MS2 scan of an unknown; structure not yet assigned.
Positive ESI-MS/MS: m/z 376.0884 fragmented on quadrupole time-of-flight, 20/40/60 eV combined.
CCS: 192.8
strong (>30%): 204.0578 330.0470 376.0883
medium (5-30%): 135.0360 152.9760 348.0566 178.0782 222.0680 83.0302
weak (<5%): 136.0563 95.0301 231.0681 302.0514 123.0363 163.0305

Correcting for [M+H]+, the parent compound comes out at 376.0884 - 1.0073 = 375.0811 Da.
136 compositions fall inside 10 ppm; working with C16H14FN5O3S (+2.6 ppm; RDBE 12).
Candidate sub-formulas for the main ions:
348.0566 C14H11FN5O3S+, loss of ethylene (C2H4)
330.0470 C14H9FN5O2S+, loss of ethanol (C2H6O)
204.0578 C10H7FN3O+, loss of C6H8N2O2S
178.0782 C9H9FN3+, loss of C7H6N2O3S
95.0301 C6H4F+, loss of C10H11N5O3S
Candidate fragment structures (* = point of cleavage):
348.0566 *OC(=O)c1csc(NC(=O)c2nc(C)n(-c3ccc(F)cc3)n2)n1
330.0470 *C(=O)c1csc(NC(=O)c2nc(C)n(-c3ccc(F)cc3)n2)n1
204.0578 *C(=O)c1nc(C)n(-c2ccc(F)cc2)n1
178.0782 *c1nc(C)n(-c2ccc(F)cc2)n1
Thus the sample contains ethyl 2-[1-(4-fluorophenyl)-5-methyl-1H-1,2,4-triazole-3-amido]-1,3-thiazole-4-carboxylate (C16H14FN5O3S), drawn as CCOC(=O)c1csc(NC(=O)c2nc(C)n(-c3ccc(F)cc3)n2)n1.
